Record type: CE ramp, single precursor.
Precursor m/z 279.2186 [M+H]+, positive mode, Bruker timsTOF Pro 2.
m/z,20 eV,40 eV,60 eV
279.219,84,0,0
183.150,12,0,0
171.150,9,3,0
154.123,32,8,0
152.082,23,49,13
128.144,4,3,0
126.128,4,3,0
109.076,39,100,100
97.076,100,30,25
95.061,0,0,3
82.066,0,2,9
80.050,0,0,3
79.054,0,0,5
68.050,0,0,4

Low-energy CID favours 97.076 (C5H9N2+), whereas high-energy CID favours 109.076 (C6H9N2+).
{"fragments": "183.150 C10H19N2O+, 154.123 C9H16NO+, 152.082 C7H10N3O+, 109.076 C6H9N2+, 97.076 C5H9N2+", "formula": "C15H26N4O", "smiles": "Cc1n[nH]c(C)c1CNC(=O)N1CCC(C)CC(C)C1", "name": "N-[(3,5-dimethyl-1H-pyrazol-4-yl)methyl]-3,5-dimethylazepane-1-carboxamide"}
